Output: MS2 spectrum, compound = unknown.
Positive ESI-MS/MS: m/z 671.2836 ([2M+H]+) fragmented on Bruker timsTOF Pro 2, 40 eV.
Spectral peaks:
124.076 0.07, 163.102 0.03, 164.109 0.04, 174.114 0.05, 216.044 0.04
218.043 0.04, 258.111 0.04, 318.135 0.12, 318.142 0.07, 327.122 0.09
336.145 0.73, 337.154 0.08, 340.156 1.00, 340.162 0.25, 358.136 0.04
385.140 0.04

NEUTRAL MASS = 335.1369
PRECURSOR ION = C34H43N2O12+
FRAGMENTS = 336.145 C17H22NO6+, 318.135 C17H20NO5+, 258.111 C15H16NO3+, 218.043 C11H8NO4+, 174.114 C8H16NO3+, 164.109 C10H14NO+, 124.076 C7H10NO+
FORMULA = C17H21NO6
RDBE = 8
GROUPS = carboxylic acid, amide, methoxy, benzene ring, piperidine
SMILES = COCC1(C(=O)O)CCCN(C(=O)Cc2ccc3c(c2)OCO3)C1
